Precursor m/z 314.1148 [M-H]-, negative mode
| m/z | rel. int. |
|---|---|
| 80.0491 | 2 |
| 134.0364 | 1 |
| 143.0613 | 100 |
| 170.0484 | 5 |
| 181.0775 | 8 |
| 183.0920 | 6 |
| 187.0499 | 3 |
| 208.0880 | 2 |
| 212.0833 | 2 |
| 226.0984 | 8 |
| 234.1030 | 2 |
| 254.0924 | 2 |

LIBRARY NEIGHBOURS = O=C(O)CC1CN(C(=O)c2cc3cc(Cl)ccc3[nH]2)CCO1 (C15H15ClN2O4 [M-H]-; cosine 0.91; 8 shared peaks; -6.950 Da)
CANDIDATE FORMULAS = C16H17N3O4 (+0.5 ppm), C9H14F5N7 (-3.2 ppm), C10H18N7O3P (+3.8 ppm); 44 CHNOPSFCl formulas within 10 ppm
FORMULA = C16H17N3O4
FRAGMENTS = 226.0984 C13H12N3O-, 170.0484 C10H6N2O-, 143.0613 C9H7N2-
SMILES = C1COC(CC(=O)O)CN1C(=O)c1cc(-c2ccccc2)[nH]n1
NAME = 2-[4-(5-phenyl-1H-pyrazole-3-carbonyl)morpholin-2-yl]acetic acid
INSTRUMENT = Bruker timsTOF Pro 2
COLLISION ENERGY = 40 eV
CCS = 187.5
